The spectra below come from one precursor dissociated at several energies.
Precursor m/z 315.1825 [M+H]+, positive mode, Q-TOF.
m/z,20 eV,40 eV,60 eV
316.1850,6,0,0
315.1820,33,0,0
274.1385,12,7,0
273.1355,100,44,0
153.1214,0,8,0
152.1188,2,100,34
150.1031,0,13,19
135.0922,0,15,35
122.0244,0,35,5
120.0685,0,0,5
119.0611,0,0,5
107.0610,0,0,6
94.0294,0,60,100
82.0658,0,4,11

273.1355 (C14H17N4O2+) dominates at low energy and 94.0294 (C5H4NO+) at high energy.
Q: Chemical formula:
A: C17H22N4O2
Q: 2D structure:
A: CC(C)Oc1cccc(C(=O)N2CCC(c3ncc[nH]3)CC2)n1
